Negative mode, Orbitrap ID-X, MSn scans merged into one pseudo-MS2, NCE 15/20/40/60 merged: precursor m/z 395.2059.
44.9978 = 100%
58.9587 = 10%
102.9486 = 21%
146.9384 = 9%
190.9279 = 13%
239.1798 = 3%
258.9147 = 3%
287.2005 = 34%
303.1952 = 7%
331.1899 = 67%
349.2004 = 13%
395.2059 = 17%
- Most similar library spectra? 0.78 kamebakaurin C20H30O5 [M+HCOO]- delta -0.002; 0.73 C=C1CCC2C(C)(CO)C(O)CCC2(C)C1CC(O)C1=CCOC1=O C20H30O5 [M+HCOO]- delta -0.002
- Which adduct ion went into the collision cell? [M+HCOO]-
- exact_mass_neutral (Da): 350.2093
- Which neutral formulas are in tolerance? C21H31FOS (-0.8 ppm), C15H31ClN4O3 (-2.2 ppm), C14H28F2N6S (+3.6 ppm), C18H32F2O2S (-4.0 ppm), C20H30O5 (-4.6 ppm); 13 CHNOPSFCl formulas within 5 ppm
- Which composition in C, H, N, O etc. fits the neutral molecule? C20H30O5
- State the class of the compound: Organoheterocyclic compounds > Lactones > Gamma butyrolactones
- Which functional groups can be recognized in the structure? lactone; alcohol
- Identify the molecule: Andrographolide
- Give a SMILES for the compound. C=C1CCC2C(C)(CO)C(O)CCC2(C)C1CC=C1C(=O)OCC1O
- Reference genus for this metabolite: Andrographis
